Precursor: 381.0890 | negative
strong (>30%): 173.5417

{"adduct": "[M+Cl]-", "formula": "C17H19ClN4O2", "instrument": "Orbitrap ID-X", "collision_energy": "NCE 15/20/60 merged"}
